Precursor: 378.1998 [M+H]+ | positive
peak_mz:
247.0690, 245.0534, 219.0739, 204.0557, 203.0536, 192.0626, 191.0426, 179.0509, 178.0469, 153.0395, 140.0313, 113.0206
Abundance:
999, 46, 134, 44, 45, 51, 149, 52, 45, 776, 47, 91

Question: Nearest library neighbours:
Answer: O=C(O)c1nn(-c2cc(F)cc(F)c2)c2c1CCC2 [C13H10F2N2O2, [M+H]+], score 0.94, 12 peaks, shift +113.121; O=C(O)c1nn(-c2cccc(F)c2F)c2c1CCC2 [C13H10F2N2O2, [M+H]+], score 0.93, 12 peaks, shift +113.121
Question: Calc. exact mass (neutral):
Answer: 377.1915
Question: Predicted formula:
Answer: C20H25F2N3O2
Question: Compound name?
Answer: 1-(3,4-difluorophenyl)-N-(4-hydroxy-2-propylbutyl)-1H,4H,5H,6H-cyclopenta[c]pyrazole-3-carboxamide
Question: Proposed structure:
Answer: CCCC(CCO)CNC(=O)c1nn(-c2ccc(F)c(F)c2)c2c1CCC2
Question: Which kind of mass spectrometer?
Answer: Bruker timsTOF Pro 2
Question: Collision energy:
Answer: 60 eV
Question: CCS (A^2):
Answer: 194.0
